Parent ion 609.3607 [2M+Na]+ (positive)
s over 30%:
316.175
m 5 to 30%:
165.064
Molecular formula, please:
C14H23N5O2
Index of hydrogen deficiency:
6
Any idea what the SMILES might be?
CC(NC(=O)N1CCC(c2cnn(C)c2)C1)C(=O)N(C)C
Instrument:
Bruker timsTOF Pro 2
Energy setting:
40 eV
CCS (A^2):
237.5
